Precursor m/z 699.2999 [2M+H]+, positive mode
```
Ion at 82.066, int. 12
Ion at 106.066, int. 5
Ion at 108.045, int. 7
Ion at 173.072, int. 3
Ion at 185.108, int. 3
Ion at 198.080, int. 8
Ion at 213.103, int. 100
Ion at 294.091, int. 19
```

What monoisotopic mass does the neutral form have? 349.1460
Identify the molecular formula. C17H23N3O3S
What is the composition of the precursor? C34H47N6O6S2+
Which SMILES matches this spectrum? Cc1ccc(NC(=O)c2[nH]ccc2C)cc1S(=O)(=O)NC(C)(C)C
Which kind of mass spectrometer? Bruker timsTOF Pro 2
Energy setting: 60 eV
Collision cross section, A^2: 252.1
